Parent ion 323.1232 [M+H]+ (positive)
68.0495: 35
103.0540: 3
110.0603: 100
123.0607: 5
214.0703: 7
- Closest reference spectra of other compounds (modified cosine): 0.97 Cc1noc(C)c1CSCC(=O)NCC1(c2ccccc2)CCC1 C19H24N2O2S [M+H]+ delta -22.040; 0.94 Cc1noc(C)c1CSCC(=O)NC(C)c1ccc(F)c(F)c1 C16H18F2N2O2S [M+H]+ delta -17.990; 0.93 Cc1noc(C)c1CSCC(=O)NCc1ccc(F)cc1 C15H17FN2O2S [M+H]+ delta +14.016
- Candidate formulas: C16H19FN2O2S (+2.5 ppm), C14H21F2O4P (+4.3 ppm), C11H14N8O4 (+6.6 ppm), C12H23Cl2F3N2 (-9.7 ppm); 60 CHNOPSFCl formulas within 10 ppm
- Formula: C16H19FN2O2S
- Top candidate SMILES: Cc1noc(C)c1CSCC(=O)NCCc1ccc(F)cc1
- Which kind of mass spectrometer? Bruker timsTOF Pro 2
- CE: 20/40/60 eV combined
- CCS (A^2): 164.8
